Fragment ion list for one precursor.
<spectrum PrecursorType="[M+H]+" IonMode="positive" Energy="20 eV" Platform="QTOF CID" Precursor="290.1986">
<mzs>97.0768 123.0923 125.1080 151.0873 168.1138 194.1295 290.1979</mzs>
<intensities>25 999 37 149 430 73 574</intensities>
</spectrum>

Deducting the [M+H]+ adduct from the precursor gives 290.1986 - 1.0073 = 289.1913 Da.
8 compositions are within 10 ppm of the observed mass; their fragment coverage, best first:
C15H23N5O +3.7 ppm, 100%
C12H24FN5O2 -0.3 ppm, 87%
C13H28N3O2P -2.0 ppm, 87%
C12H27N5OS -8.0 ppm, 87%
Of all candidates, C15H23N5O explains the product ions best (+3.7 ppm, RDBE 7).
Fragment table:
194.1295 C10H16N3O+, loss of C5H8N2
168.1138 C8H14N3O+, loss of C7H10N2
151.0873 C8H11N2O+, loss of C7H13N3
125.1080 C7H13N2+, loss of C8H11N3O
123.0923 C7H11N2+, loss of C8H13N3O
Fragment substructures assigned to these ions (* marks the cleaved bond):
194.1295 *C(C)NC(=O)c1c(C)nn(CC)c1C
151.0873 *C(=O)c1c(C)nn(CC)c1C
Candidate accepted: CCn1nc(C)c(C(=O)NC(C)c2cnn(C)c2C)c1C, C15H23N5O.
